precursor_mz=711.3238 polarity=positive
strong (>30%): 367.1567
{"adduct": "[2M+Na]+", "formula": "C18H24N4OS", "fragments": "367.1567 C18H24N4NaOS+", "rdbe": "9", "instrument": "Bruker timsTOF Pro 2", "collision_energy": "20 eV", "ccs": "271.9"}
